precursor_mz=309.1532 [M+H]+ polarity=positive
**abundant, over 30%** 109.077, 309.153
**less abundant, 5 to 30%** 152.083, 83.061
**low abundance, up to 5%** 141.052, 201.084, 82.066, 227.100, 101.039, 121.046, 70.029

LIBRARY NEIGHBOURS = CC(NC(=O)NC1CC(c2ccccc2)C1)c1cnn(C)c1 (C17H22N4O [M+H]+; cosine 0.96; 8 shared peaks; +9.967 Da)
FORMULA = C15H18F2N4O
FRAGMENTS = 201.084 C9H11F2N2O+; 152.083 C7H10N3O+; 141.052 C8H7F2+; 83.061 C4H7N2+
NAME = 1-[2-(2,4-difluorophenyl)ethyl]-3-[1-(1-methyl-1H-pyrazol-4-yl)ethyl]urea
SMILES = CC(NC(=O)NCCc1ccc(F)cc1F)c1cnn(C)c1
INSTRUMENT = Bruker timsTOF Pro 2
COLLISION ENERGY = 20/40/60 eV combined
CCS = 163.7
